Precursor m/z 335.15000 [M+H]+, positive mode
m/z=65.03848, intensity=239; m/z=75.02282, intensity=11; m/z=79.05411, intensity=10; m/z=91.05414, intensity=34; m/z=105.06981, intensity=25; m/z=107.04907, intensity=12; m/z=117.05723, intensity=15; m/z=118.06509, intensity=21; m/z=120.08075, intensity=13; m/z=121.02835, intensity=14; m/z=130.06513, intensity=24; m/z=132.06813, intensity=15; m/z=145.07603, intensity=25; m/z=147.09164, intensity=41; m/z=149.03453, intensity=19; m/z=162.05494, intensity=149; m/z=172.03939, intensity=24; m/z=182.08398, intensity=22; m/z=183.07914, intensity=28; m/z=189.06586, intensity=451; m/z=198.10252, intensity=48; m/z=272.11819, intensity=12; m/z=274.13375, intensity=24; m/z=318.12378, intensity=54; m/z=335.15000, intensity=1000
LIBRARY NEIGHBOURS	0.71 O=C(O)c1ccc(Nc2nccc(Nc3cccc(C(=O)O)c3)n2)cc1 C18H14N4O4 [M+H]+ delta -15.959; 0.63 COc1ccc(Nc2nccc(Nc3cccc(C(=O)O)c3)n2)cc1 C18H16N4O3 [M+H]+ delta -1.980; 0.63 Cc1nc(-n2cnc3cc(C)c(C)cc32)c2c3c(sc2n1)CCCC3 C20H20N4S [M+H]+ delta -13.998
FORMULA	C19H18N4O2
SMILES	Cc1cc(C)cc(Nc2nccc(Nc3ccc(C(=O)O)cc3)n2)c1
INSTRUMENT	Orbitrap ID-X, MSn scans merged into one pseudo-MS2
COLLISION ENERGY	merged NCE 20/40/60
